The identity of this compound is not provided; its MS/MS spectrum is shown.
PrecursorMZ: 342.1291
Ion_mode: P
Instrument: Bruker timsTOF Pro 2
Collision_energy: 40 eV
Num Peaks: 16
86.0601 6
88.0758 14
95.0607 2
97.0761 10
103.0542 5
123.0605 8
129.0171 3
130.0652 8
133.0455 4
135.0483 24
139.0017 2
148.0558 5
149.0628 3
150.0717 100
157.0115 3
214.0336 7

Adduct [M+H]+ -> M = 342.1291 - 1.0073 = 341.1218 Da
Elemental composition C15H20FN3O3S (+2.6 ppm, RDBE 7), picked from 63 formulas within 10 ppm.
Formulas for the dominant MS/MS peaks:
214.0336 C9H9FNO2S+, loss of C6H12N2O
150.0717 C9H9FN+, loss of C6H12N2O3S
130.0652 C9H8N+, loss of C6H13FN2O3S
123.0605 C8H8F+, loss of C7H13N3O3S
97.0761 C5H9N2+, loss of C10H12FNO3S
88.0758 C4H10NO+, loss of C11H11FN2O2S
86.0601 C4H8NO+, loss of C11H13FN2O2S
Proposed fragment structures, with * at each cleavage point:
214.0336 *S(=O)(=O)N1CCc2cc(F)ccc2C1
150.0717 *N1CCc2cc(F)ccc2C1
130.0652 *c1ccc2c(c1)CCN(*)C2
97.0761 *CCN(*)CCC#N
Annotation: COCCN(CCC#N)S(=O)(=O)N1CCc2cc(F)ccc2C1, C15H20FN3O3S
